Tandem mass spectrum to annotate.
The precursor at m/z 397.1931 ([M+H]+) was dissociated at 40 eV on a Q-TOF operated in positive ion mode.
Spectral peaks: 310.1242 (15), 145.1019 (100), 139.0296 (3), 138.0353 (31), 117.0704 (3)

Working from [M+H]+: M = 397.1931 - 1.0073 = 396.1858 Da.
90 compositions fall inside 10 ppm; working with C23H25FN2O3 (+2.3 ppm; RDBE 12).
Main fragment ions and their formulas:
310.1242 C19H17FNO2+, loss of morpholine (C4H9NO)
138.0353 C7H5FNO+, loss of C16H21NO2
Best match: c1(NC(=O)C2(C)CCCc3ccccc32)ccc(C(=O)N2CCOCC2)c(F)c1 [C23H25FN2O3]
